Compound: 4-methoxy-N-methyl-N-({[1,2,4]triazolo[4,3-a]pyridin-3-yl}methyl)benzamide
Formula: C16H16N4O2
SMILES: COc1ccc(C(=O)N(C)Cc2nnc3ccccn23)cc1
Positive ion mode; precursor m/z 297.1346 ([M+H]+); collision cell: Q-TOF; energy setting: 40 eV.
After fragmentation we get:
mz,intensity,formula
77.039,6,C6H5+
92.026,2,
107.049,7,C7H7O+
132.056,2,C7H6N3+
135.045,100,C8H7O2+
CCS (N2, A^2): 172.3
